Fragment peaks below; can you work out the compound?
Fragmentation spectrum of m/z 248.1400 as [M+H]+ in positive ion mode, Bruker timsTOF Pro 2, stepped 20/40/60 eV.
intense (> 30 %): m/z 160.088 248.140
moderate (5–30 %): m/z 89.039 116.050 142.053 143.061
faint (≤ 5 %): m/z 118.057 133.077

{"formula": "C13H17N3O2", "rdbe": "7", "smiles": "Cc1cccc2c(NC(C)(CO)CO)ncnc12"}
